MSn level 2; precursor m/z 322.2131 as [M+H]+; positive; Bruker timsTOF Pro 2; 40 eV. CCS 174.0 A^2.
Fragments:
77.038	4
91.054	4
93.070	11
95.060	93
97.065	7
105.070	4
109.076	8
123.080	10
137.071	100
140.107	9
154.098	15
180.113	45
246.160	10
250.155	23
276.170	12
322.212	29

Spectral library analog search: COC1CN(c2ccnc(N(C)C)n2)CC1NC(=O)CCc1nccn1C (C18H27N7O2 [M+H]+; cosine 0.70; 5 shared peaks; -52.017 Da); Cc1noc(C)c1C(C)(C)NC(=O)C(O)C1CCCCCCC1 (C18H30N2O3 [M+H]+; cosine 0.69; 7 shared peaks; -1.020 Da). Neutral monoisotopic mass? 321.2052. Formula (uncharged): C17H27N3O3. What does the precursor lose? C2H6O (ethanol) to 276.170. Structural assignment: CCOC1CC(NC(=O)CCc2cncn2C)C12CCOCC2. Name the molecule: N-{3-ethoxy-7-oxaspiro[3.5]nonan-1-yl}-3-(1-methyl-1H-imidazol-5-yl)propanamide.
